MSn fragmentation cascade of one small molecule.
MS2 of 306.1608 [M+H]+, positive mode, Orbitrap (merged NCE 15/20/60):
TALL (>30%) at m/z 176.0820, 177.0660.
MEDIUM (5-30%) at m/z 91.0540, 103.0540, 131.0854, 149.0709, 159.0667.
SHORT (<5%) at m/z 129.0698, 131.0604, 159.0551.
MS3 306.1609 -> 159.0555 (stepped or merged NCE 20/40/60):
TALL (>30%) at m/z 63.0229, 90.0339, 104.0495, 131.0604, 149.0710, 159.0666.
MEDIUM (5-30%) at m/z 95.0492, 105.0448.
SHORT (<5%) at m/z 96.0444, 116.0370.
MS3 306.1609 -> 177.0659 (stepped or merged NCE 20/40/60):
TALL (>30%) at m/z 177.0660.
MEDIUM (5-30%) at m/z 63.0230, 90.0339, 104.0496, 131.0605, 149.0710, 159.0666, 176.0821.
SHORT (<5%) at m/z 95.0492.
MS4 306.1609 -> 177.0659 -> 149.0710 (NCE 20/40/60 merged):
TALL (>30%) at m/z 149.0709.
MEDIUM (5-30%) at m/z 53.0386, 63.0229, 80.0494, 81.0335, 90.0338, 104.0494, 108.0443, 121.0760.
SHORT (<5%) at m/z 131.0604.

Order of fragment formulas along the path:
C19H20N3O+ -(C10H13N)-> C9H7N2O+
Q: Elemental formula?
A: C19H19N3O
Q: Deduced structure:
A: c1ccc2[nH]c(C)nc2c1C(=O)NC1(c2ccccc2)CCC1
Q: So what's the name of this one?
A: 2-methyl-N-(1-phenylcyclobutyl)-1H-1,3-benzodiazole-4-carboxamide
